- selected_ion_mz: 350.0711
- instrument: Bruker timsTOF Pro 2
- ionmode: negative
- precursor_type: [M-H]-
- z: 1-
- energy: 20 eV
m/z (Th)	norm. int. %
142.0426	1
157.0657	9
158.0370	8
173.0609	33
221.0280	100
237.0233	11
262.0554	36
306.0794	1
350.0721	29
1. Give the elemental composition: C16H17NO6S
2. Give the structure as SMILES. COc1ccc(S(=O)(=O)N2CCOCC2C(=O)O)c2ccccc12
3. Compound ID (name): 4-[(4-methoxynaphthalen-1-yl)sulfonyl]morpholine-3-carboxylic acid
